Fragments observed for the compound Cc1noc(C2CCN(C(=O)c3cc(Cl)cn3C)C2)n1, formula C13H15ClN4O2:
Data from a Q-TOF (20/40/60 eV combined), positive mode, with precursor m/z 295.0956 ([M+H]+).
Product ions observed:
	142.006 (100) <C6H5ClNO+>
	180.078 (16)
	114.011 (14) <C5H5ClN+>
	87.000 (10)
	78.035 (7) <C5H4N+>
	79.042 (2) <C5H5N+>
	295.097 (2) <C13H16ClN4O2+>
